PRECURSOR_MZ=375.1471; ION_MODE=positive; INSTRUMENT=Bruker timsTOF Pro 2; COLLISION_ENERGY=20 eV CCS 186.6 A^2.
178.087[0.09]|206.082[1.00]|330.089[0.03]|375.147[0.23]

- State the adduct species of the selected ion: [M+H]+
- Formula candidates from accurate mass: C20H23ClN2O3 (+0.3 ppm), C13H28ClFN4OS2 (+5.7 ppm), C16H19ClN8O (+7.5 ppm); 105 CHNOPSFCl formulas within 10 ppm
- Which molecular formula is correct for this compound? C20H23ClN2O3
- Identify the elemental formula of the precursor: C20H24ClN2O3+
- Seeing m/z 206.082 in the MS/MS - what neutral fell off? C9H12ClN
- Proposed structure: CCN(Cc1ccccc1Cl)C(=O)c1ccccc1OCC(=O)N(C)C
- Annotated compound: N-[(2-chlorophenyl)methyl]-2-[(dimethylcarbamoyl)methoxy]-N-ethylbenzamide
